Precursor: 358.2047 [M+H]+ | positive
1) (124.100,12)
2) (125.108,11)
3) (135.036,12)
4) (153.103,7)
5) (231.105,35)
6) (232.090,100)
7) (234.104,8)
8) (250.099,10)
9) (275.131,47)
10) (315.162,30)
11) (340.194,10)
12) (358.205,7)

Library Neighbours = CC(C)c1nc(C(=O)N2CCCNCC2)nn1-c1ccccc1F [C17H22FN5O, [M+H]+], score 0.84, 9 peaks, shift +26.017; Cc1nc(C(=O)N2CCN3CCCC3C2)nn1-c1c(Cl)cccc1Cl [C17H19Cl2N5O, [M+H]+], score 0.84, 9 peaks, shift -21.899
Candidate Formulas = C19H24FN5O (+2.6 ppm), C15H32FNO5S (-3.1 ppm), C15H29F2NO6 (+3.2 ppm); 37 CHNOPSFCl formulas within 10 ppm
Formula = C19H24FN5O
Rdbe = 10
Smiles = CCCc1nc(C(=O)N2CCN3CCCC3C2)nn1-c1ccccc1F
Instrument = Bruker timsTOF Pro 2
Collision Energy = 40 eV
Ccs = 188.5
